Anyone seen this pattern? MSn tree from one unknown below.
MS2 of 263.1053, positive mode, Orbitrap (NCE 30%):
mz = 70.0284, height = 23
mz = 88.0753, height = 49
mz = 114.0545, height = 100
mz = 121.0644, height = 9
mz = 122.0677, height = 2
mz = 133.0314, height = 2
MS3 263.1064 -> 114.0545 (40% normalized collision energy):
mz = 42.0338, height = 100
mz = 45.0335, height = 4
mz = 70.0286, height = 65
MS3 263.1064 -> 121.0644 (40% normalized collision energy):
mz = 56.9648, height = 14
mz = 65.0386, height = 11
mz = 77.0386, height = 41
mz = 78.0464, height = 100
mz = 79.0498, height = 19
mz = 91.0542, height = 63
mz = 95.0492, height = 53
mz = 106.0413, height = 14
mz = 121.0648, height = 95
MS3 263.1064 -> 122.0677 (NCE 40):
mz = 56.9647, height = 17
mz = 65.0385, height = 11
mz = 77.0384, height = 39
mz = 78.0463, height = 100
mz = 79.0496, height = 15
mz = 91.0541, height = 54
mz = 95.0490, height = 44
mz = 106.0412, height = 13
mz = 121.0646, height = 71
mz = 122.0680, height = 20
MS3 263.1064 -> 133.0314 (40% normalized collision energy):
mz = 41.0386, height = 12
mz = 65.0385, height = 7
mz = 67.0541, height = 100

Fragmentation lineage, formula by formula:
C10H19N2O4S+ -(C5H11NO2S)-> C5H8NO2+
C10H19N2O4S+ -(C5H10N2O2)-> C5H9O2S+
Question: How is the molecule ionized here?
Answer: [M+H]+
Question: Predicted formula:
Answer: C10H18N2O4S
Question: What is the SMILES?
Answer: O=C(NC1CCCS(=O)(=O)C1)N1CCOCC1
